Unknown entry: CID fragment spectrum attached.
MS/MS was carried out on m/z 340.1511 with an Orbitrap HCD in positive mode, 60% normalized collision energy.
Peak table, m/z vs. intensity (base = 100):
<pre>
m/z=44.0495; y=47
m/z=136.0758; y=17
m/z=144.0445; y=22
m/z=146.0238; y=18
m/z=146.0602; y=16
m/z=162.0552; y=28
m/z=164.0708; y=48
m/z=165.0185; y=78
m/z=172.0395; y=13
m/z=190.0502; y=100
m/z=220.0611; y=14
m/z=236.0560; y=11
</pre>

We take [M+H]+, so the intact neutral weighs 340.1511 - 1.0073 = 339.1438 Da.
There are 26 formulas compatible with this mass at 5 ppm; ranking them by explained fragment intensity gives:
C15H21N3O6 +2.3 ppm, 97%
C13H18FN7O3 -5.0 ppm, 75%
C16H17N7O2 -1.6 ppm, 51%
Note: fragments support C15H21N3O6 best. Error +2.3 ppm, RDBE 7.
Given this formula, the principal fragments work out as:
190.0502 C10H8NO3+, loss of C5H14N2O3
164.0708 C9H10NO2+, loss of C6H12N2O4
162.0552 C9H8NO2+, loss of C6H14N2O4
144.0445 C9H6NO+, loss of C6H16N2O5
44.0495 C2H6N+, loss of C13H16N2O6
Into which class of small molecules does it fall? Benzoic acids and derivatives
These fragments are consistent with LM 22A4, C15H21N3O6 (O=C(NCCO)c1cc(C(=O)NCCO)cc(C(=O)NCCO)c1).
Remember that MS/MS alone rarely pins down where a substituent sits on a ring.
